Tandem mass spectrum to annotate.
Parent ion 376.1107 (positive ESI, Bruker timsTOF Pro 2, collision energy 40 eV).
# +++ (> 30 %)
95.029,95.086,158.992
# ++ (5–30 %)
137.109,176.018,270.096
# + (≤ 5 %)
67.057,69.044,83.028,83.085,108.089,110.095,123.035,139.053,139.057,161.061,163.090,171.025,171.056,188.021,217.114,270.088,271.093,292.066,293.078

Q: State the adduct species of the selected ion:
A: [M+Na]+
Q: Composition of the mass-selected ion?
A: C16H20FN3NaO3S+
Q: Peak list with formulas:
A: 270.096 C13H17FNO2S+; 176.018 C6H7FNO2S+; 158.992 C6H4FO2S+; 95.086 C7H11+; 95.029 C6H4F+
Q: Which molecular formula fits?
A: C16H20FN3O3S
Q: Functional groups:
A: sulfonamide; benzene ring; aryl fluoride
Q: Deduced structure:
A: Cc1nc(C2(NS(=O)(=O)c3ccccc3F)CCCCCC2)no1
